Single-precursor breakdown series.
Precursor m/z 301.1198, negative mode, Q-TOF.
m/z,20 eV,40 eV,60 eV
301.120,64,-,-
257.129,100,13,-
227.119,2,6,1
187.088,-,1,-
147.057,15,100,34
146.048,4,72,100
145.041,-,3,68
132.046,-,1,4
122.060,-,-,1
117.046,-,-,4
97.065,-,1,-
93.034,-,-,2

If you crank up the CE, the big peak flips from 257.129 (C15H17N2O2-) to 146.048 (C8H6N2O-).
Adduct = [M-H]-
Fragments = 257.129 C15H17N2O2-, 147.057 C8H7N2O-, 146.048 C8H6N2O-, 145.041 C8H5N2O-
Formula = C16H18N2O4
Smiles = Cc1ccc2oc(N3CC4COCCC4(C(=O)O)C3)nc2c1
